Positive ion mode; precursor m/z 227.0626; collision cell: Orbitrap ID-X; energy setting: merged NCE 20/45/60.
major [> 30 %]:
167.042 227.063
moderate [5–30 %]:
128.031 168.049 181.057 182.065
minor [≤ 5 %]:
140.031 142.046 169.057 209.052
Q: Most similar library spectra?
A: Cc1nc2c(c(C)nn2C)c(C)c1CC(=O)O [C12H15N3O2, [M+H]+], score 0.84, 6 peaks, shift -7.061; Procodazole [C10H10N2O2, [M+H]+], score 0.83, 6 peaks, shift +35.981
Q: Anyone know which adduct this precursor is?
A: [M+H]+
Q: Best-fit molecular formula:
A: C10H8F2N2O2
Q: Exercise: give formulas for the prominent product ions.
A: 182.065 C9H8F2N2+, 181.057 C9H7F2N2+, 169.057 C8H7F2N2+, 168.049 C8H6F2N2+, 167.042 C8H5F2N2+
Q: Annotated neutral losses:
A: CH2O2 (formic acid (or H2O + CO)) to 181.057; C2H4O2 (acetic acid) to 167.042
Q: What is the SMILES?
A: Cc1nc2cc(F)c(F)cc2n1CC(=O)O
